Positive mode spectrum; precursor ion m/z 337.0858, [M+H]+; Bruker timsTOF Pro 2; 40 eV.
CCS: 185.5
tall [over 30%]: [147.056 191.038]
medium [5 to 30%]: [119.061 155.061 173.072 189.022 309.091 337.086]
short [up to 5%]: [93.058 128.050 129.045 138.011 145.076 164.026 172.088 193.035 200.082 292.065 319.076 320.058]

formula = C18H13ClN4O
smiles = c1(Cl)ccc(-c2nccc(C(=O)N3CCc4ccncc43)n2)cc1
